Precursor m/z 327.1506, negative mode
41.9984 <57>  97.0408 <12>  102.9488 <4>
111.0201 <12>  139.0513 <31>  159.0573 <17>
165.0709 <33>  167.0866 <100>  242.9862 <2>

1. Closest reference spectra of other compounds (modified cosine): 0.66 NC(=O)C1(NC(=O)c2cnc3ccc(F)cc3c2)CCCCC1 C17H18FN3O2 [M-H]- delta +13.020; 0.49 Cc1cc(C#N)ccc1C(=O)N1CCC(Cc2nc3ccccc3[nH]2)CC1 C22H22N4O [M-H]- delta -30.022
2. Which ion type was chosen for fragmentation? [M-H]-
3. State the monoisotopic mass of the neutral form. 328.1587
4. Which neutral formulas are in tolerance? C14H21F5N2O (+1.4 ppm), C19H21FN2O2 (-2.5 ppm), C14H24N4O3S (+2.9 ppm), C20H25O2P (-4.1 ppm), C21H25ClO (-4.6 ppm); 23 CHNOPSFCl formulas within 5 ppm
5. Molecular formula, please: C19H21FN2O2
6. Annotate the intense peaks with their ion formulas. 167.0866 C13H11-; 165.0709 C13H9-; 41.9984 CNO-
7. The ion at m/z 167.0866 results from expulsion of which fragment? C6H9FN2O2
8. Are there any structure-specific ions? 41.9984 = cyanate
9. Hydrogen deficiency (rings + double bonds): 10
10. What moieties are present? amide; benzene ring
11. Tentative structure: CC(NC(=O)C(c1ccccc1)c1ccccc1)C(=O)NCCF
12. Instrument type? Orbitrap ID-X, MSn scans merged into one pseudo-MS2
13. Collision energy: merged NCE 15/20/40/60
